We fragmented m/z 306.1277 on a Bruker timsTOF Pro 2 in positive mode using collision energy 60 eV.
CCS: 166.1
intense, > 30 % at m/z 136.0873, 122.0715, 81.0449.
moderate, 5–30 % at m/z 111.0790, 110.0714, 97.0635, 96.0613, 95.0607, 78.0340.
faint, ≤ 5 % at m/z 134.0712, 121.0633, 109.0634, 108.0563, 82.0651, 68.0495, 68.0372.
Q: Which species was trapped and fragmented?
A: [M+H]+
Q: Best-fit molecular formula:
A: C15H19N3O2S
Q: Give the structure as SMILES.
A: C1CC1c1nnc(CS(=O)c2ccc(COC)cc2)n1C
